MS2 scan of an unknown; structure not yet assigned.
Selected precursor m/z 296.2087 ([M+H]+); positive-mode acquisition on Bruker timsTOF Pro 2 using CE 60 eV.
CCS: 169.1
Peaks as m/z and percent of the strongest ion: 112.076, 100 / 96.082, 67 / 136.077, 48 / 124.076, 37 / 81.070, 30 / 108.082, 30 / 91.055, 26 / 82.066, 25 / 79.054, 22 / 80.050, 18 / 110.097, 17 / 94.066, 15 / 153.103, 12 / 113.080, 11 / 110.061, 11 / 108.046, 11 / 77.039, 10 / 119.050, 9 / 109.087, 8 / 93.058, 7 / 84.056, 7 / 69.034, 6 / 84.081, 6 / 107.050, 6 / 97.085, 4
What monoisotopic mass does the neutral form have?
295.2008
Deduce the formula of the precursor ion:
C14H26N5O2+
Main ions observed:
136.077 C8H10NO+; 112.076 C6H10NO+; 96.082 C6H10N+
Which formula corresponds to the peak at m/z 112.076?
C6H10NO+
Lost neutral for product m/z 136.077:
C6H16N4O
Best-fit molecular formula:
C14H25N5O2
What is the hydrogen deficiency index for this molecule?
5
Please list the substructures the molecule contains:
amide, alcohol, tertiary amine, piperidine
Name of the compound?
2-{3-hydroxy-1-[(5-methyl-4-propyl-4H-1,2,4-triazol-3-yl)methyl]piperidin-3-yl}acetamide
Resolved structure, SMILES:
c1(C)nnc(CN2CCCC(O)(CC(N)=O)C2)n1CCC
